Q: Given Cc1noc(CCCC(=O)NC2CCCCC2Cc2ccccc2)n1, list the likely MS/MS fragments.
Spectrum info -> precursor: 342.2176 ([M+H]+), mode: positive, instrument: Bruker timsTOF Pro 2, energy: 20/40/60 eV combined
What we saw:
- abundant (30-100%): 342.2187 [C20H28N3O2+], 153.0668 [C7H9N2O2+], 91.0555 [C7H7+]
- less abundant (5-30%): 190.1598 [C13H20N+], 173.1334 [C13H17+], 170.0935 [C7H12N3O2+], 125.0719 [C6H9N2O+], 105.0710 [C8H9+], 95.0866 [C7H11+]
- low abundance (0-5%): 152.0824 [C7H10N3O+], 117.0704 [C9H9+], 81.0711 [C6H9+]
